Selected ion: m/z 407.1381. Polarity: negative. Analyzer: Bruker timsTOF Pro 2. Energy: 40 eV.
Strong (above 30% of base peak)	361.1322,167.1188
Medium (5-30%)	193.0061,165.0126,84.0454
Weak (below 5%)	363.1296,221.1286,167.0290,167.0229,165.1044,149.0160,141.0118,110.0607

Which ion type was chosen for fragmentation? [M+HCOO]-. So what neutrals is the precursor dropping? CH2O2 (formic acid from the adduct) to 361.1322. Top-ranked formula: C19H23ClN2O3. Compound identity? N-[1-(6-chloro-3,4-dihydro-2H-1-benzopyran-3-carbonyl)piperidin-4-yl]cyclopropanecarboxamide. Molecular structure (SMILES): O=C(NC1CCN(C(=O)C2COc3ccc(Cl)cc3C2)CC1)C1CC1.
